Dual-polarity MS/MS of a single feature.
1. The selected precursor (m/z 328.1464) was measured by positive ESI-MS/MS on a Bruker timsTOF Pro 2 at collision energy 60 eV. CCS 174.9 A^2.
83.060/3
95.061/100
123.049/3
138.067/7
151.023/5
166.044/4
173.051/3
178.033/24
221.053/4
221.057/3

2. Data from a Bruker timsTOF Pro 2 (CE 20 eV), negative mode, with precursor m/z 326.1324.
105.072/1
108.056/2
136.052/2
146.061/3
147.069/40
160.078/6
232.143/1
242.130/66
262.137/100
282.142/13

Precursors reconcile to 327.1391 from 328.1464 as [M+H]+, 327.1397 from 326.1324 as [M-H]-.
Formula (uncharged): C15H19F2N3O3
Interpreted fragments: from the [M+H]+ precursor, 221.053 C11H7F2N2O+; 95.061 C5H7N2+; 83.060 C4H7N2+
What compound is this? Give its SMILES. Cn1nccc1C(NC(=O)CC12CCCCC1C2(F)F)C(=O)O
